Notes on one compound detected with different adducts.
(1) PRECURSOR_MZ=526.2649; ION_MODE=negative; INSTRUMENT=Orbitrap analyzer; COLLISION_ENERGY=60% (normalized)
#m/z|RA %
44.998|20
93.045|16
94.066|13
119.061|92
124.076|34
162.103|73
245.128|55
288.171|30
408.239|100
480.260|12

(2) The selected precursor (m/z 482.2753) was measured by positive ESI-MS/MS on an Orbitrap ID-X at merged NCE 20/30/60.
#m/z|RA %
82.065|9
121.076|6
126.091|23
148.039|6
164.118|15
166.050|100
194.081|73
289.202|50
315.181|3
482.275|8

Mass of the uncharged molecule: 481.2667 from 526.2649 as [M+HCOO]-, 481.2680 from 482.2753 as [M+H]+.
Question: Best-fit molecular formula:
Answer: C26H35N5O4
Question: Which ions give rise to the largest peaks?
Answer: from the [M+H]+ precursor, 289.202 C16H25N4O+; 194.081 C10H12NO3+; 166.050 C8H8NO3+; 164.118 C9H14N3+; 126.091 C7H12NO+
Question: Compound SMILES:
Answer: CCOC(=O)c1[nH]c(C)c(C(=O)N2CCC(CC(=O)N3CCN(c4ccccn4)CC3)CC2)c1C
